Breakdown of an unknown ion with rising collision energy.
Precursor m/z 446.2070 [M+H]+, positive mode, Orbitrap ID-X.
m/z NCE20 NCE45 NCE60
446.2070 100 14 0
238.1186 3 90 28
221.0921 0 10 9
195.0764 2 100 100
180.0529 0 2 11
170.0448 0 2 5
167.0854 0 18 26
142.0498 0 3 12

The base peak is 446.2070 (C26H28N3O4+) when the collision energy is low and 195.0764 (C9H11N2O3+) when it is high.
- Which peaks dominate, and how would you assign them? 238.1186 C11H16N3O3+; 221.0921 C11H13N2O3+; 195.0764 C9H11N2O3+; 180.0529 C8H8N2O3+; 167.0854 C13H11+
- Which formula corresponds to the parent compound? C26H27N3O4
- Inferred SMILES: COc1cn2c(cc1=O)C(=O)N(CCNC(=O)CC(c1ccccc1)c1ccccc1)CC2
